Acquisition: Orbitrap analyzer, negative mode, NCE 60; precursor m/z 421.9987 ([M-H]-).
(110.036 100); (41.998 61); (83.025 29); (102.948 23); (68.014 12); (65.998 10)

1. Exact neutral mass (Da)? 423.0057
2. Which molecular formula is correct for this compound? C17H12Cl3N5O2
3. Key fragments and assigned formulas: 110.036 C4H4N3O-; 41.998 CNO-
4. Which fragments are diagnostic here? 41.998 = cyanate
5. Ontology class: Benzophenones
6. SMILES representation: c1cc(C(=O)c2c(Cl)cc(Cn3nnc(C(N)=O)c3N)cc2Cl)ccc1Cl
7. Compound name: Carboxyamidotriazole
